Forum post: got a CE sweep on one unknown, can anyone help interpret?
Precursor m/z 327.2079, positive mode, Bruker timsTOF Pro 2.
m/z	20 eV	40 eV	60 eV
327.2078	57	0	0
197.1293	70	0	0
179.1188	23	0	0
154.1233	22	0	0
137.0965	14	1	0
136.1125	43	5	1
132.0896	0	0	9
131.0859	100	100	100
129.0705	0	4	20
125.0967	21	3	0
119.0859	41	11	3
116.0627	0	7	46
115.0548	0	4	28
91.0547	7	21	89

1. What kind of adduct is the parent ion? [M+H]+
2. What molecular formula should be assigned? C20H26N2O2
3. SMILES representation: Cc1cccc2c1CCC2NC(=O)NCC12CC1COC21CCC1
